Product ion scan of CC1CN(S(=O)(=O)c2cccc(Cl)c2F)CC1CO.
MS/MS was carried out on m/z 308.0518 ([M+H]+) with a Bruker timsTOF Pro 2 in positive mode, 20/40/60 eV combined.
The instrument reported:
- Strong: 128.991, 290.042
- Medium: 96.081, 108.984, 156.997, 192.953, 308.053
- Weak: 74.015, 80.050, 81.058, 82.065, 93.013, 94.021, 148.963, 194.969, 221.979
Collision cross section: 159.3
